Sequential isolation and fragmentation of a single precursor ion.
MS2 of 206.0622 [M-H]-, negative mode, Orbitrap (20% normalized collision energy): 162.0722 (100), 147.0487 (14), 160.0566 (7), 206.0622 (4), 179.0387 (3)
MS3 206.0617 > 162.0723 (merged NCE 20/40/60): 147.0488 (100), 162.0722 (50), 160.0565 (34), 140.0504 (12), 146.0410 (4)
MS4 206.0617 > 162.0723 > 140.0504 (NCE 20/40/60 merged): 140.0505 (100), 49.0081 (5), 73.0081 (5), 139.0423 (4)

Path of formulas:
C11H9FNO2- -(CO2)-> C10H9FN- -(FH3)-> C10H6N-
Best-fit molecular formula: C11H10FNO2. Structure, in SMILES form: Cc1[nH]c2ccc(F)cc2c1CC(=O)O.
